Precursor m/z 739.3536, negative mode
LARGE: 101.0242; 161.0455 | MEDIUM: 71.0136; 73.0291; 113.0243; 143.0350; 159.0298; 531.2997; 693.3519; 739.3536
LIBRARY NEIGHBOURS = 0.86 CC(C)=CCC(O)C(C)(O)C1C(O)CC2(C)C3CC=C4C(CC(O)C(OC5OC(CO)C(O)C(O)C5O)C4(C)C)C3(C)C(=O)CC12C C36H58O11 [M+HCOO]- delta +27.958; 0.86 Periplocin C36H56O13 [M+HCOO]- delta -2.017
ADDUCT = [M+HCOO]-
FORMULA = C36H54O13
PRECURSOR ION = C37H55O15-
SMILES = COC1CC(OC2CCC3(C=O)C(CCC4C3CCC3(C)C(C5=CC(=O)OC5)CCC43O)C2)OC(C)C1OC1OC(CO)C(O)C(O)C1O
NAME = Boivinide c
REPORTED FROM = Strophanthus boivinii
INSTRUMENT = Orbitrap ID-X
COLLISION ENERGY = NCE 20
